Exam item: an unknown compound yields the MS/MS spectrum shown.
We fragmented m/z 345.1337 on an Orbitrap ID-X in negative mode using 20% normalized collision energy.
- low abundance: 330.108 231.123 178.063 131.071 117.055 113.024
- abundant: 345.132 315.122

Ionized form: [M-H]-
Formula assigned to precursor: C19H21O6-
The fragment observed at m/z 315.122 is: C18H19O5-
State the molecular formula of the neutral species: C19H22O6
Unsaturation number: 9
Predicted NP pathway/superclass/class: Shikimates and Phenylpropanoids / Lignans
Functional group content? phenol; alcohol; methoxy; benzene ring
Library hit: Taxiresinol
Candidate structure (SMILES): COc1cc(CC2COC(c3ccc(O)c(O)c3)C2CO)ccc1O
Genus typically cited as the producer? Taxus
